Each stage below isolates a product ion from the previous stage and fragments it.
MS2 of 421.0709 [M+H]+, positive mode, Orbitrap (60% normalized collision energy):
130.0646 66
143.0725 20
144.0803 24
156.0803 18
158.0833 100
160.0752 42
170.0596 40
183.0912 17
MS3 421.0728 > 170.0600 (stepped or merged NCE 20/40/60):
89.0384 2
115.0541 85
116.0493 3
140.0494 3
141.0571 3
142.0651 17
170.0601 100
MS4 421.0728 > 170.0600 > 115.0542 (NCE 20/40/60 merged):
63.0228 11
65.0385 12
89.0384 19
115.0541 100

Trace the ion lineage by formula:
C20H19Cl2N2O4+ -(C9H11Cl2NO3)-> C11H8NO+ -(C2HNO)-> C9H7+
Composition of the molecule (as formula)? C20H18Cl2N2O4
Top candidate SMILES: COC(=O)C(Cc1c[nH]c2ccccc12)NC(=O)COc1ccc(Cl)cc1Cl
